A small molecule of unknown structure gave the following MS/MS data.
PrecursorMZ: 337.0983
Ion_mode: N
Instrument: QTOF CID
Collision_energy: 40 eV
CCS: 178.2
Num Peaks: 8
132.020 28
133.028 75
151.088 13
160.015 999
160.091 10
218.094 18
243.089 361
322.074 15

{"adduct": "[M-H]-", "formula": "C14H18N4O4S", "name": "1-methanesulfonyl-N-{3-methyl-[1,2]oxazolo[5,4-b]pyridin-5-yl}piperidine-3-carboxamide", "smiles": "c1(NC(=O)C2CCCN(S(C)(=O)=O)C2)cnc2onc(C)c2c1"}
